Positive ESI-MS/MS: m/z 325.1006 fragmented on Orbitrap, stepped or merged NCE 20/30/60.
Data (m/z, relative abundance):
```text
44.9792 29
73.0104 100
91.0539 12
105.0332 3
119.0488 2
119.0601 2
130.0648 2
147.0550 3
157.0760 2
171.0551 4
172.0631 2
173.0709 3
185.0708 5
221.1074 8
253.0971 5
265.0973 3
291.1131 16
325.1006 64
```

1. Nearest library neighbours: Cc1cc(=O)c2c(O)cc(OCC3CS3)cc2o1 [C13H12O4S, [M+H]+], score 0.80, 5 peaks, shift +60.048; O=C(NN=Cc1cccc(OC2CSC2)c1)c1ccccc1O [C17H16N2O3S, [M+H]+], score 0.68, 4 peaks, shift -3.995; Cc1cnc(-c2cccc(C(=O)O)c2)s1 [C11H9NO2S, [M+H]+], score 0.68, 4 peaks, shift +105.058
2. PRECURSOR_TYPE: [M+H]+
3. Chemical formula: C18H16N2O2S
4. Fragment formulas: 291.1131 C18H15N2O2+, 253.0971 C15H13N2O2+, 221.1074 C15H13N2+, 185.0708 C11H9N2O+, 171.0551 C10H7N2O+, 91.0539 C7H7+, 73.0104 C3H5S+, 44.9792 CHS+
5. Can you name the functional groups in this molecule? ketone, thioether, benzene ring, imidazole
6. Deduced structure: O=C(Cn1c(=O)n(CC2CS2)c2ccccc21)c1ccccc1
